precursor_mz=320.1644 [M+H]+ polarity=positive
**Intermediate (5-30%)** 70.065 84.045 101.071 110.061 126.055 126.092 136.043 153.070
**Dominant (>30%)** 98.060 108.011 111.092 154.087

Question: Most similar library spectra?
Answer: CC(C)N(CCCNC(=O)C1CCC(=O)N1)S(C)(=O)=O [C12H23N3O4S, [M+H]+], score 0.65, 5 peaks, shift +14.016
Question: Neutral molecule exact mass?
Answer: 319.1566
Question: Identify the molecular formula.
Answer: C13H25N3O4S
Question: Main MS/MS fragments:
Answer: 111.092 C6H11N2+; 108.011 C2H6NO2S+; 98.060 C5H8NO+
Question: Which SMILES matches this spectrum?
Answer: CC(C)N(CCCNC(=O)C1CCC(=O)NC1)S(C)(=O)=O
Question: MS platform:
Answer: Bruker timsTOF Pro 2
Question: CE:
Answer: 60 eV
Question: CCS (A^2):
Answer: 162.8
